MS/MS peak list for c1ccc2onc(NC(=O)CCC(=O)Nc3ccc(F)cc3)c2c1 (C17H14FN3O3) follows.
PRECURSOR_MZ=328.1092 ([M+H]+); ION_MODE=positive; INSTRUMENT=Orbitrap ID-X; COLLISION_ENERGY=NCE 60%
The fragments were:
[55.018,96] / [110.040,86] / [112.056,25] / [123.060,6] / [124.056,7] / [135.055,99] / [138.035,100] / [138.071,20] / [146.060,8] / [147.044,52] / [147.056,16] / [148.056,19] / [166.066,69] / [171.055,9] / [189.066,23] / [194.061,45]
